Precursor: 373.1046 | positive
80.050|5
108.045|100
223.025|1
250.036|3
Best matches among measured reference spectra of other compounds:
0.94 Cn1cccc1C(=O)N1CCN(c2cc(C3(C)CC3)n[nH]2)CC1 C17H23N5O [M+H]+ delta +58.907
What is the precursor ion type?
[M+H]+
Anyone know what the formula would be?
C16H16ClF3N4O
Ion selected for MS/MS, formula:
C16H17ClF3N4O+
Functional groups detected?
amide, pyridine, piperazine, trifluoromethyl, aryl chloride
Best-matching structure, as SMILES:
Cn1cccc1C(=O)N1CCN(c2ncc(C(F)(F)F)cc2Cl)CC1
Instrument:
Bruker timsTOF Pro 2
Collision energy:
40 eV
Collision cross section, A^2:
179.4
